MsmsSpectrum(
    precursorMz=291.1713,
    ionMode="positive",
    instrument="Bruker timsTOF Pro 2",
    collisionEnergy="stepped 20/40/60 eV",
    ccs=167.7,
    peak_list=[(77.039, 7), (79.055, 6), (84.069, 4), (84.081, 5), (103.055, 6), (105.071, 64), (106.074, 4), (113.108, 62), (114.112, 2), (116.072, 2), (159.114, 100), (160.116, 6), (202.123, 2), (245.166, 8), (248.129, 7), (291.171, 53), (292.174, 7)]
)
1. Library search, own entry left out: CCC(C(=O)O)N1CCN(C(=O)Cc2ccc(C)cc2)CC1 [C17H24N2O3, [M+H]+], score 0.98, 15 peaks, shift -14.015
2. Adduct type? [M+H]+
3. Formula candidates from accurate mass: C13H23FN2O4 (-0.6 ppm), C16H22N2O3 (+3.4 ppm), C14H24F2N2S (+4.1 ppm), C16H22F4 (-6.0 ppm), C11H23ClN6O (+6.3 ppm); 16 CHNOPSFCl formulas within 10 ppm
4. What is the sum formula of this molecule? C16H22N2O3
5. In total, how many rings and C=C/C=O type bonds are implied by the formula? 7
6. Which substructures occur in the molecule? carboxylic acid; amide; tertiary amine; benzene ring; piperazine
7. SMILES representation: Cc1ccc(CC(=O)N2CCN(C(C)C(=O)O)CC2)cc1
8. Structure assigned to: 2-{4-[2-(4-methylphenyl)acetyl]piperazin-1-yl}propanoic acid
